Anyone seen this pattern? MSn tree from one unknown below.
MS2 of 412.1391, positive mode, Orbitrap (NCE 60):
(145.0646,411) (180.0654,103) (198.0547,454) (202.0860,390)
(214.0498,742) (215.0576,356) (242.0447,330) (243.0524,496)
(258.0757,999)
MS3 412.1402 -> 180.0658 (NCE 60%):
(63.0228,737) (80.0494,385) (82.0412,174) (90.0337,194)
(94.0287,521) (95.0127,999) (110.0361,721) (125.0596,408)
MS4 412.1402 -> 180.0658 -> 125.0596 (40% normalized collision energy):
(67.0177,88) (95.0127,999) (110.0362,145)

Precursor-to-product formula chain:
C22H22NO7+ -(C13H12O4)-> C9H10NO3+ -(C2HNO)-> C7H9O2+
1. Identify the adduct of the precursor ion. [M+H]+
2. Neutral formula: C22H21NO7
3. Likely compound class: Benzenoids > Benzene and substituted derivatives > Anilides
4. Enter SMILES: c1(C(=O)OC)cc(OC)c(OC)cc1NC(=O)c1ccoc1COc1ccccc1
